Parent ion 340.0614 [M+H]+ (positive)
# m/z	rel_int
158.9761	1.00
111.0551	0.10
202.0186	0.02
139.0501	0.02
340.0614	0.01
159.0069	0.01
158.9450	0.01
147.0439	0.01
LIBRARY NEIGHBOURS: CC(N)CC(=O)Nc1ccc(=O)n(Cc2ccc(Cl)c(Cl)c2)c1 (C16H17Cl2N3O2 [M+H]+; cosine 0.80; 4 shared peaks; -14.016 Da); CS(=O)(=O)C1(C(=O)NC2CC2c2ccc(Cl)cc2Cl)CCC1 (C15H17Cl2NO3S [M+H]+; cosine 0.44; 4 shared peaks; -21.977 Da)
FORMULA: C15H15Cl2N3O2
FRAGMENTS: 158.9761 C7H5Cl2+; 111.0551 C5H7N2O+
SMILES: c1(Cl)cc(CN(CC)C(=O)c2ccnc(OC)n2)ccc1Cl
NAME: N-[(3,4-dichlorophenyl)methyl]-N-ethyl-2-methoxypyrimidine-4-carboxamide
INSTRUMENT: Orbitrap ID-X
COLLISION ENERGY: 30% (normalized)
